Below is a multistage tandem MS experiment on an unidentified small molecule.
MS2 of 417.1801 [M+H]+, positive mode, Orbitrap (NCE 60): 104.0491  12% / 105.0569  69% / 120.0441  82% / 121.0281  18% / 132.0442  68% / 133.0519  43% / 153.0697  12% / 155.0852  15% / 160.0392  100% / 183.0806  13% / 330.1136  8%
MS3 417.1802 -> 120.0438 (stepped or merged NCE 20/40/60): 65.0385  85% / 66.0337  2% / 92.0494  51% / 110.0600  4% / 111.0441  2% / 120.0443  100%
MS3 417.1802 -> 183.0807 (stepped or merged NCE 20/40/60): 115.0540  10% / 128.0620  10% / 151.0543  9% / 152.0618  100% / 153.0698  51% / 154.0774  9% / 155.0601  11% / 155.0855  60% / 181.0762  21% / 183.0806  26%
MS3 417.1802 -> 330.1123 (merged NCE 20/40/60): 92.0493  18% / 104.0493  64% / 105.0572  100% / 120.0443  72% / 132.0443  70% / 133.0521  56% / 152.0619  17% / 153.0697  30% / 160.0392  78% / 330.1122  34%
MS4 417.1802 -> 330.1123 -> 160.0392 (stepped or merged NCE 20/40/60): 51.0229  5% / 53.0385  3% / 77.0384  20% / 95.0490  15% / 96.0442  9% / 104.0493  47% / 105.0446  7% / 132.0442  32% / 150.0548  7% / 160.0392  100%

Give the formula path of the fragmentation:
C25H25N2O4+ -(C18H19NO3)-> C7H6NO+
C25H25N2O4+ -(C12H14N2O3)-> C13H11O+
C25H25N2O4+ -(C4H9NO)-> C21H16NO3+ -(C12H10O)-> C9H6NO2+
- Which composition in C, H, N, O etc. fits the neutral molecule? C25H24N2O4
- Proposed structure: O=C(COc1ccc(-c2ccccc2)cc1)Nc1ccc(C(=O)N2CCOCC2)cc1
